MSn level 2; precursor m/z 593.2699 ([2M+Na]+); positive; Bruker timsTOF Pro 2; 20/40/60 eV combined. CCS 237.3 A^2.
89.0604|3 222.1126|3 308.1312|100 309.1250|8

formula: C14H23NO3S
smiles: CC(C)(C)C(O)CNS(=O)(=O)CCc1ccccc1
